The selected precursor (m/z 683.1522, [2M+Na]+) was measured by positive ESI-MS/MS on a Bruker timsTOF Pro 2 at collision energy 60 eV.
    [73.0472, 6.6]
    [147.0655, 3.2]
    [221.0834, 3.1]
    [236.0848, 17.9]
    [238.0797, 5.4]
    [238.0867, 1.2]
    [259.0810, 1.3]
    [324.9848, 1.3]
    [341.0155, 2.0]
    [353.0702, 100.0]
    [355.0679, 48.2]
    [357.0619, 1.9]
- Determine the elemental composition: C14H19ClN2O3S
